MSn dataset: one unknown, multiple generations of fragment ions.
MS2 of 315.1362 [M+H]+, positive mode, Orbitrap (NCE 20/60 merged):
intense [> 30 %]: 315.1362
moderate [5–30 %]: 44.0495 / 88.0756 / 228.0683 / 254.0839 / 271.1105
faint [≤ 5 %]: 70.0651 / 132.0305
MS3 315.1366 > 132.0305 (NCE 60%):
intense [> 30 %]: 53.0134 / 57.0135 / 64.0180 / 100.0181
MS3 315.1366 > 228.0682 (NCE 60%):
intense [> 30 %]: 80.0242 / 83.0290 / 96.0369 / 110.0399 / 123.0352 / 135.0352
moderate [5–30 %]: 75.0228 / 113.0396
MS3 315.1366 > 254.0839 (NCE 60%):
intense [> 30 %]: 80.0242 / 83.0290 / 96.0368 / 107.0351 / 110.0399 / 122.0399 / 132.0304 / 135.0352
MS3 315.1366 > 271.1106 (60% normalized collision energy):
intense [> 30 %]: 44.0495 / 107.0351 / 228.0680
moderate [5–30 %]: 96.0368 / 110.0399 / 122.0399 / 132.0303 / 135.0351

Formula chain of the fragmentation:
C15H16FN6O+ -(C10H14FNO)-> C5H2N5+
C15H16FN6O+ -(C4H9NO)-> C11H7FN5+
C15H16FN6O+ -(C2H7NO)-> C13H9FN5+
C15H16FN6O+ -(C2H4O)-> C13H12FN6+
1. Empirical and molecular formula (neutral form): C15H15FN6O
2. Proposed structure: Fc1ccc(Nc2nc(N3CCOCC3)c3[nH]cnc3n2)cc1
